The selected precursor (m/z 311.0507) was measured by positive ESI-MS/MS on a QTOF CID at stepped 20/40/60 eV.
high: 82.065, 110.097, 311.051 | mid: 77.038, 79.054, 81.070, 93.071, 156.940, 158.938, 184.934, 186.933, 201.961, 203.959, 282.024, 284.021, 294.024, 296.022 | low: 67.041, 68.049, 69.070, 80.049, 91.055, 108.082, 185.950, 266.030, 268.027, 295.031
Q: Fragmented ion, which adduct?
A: [M+H]+
Q: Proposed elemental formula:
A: C12H15BrN4O
Q: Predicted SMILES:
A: O=C(NC1CCNC12CCC2)c1ncc(Br)cn1
